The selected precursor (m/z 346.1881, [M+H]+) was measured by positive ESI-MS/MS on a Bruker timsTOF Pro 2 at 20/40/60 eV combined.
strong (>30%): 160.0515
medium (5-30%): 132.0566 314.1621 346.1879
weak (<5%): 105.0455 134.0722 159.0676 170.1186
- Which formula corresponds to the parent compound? C17H23N5O3
- What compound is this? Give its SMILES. COC(=O)N1CCC(C(C)NC(=O)c2cnn3ccc(C)nc23)CC1
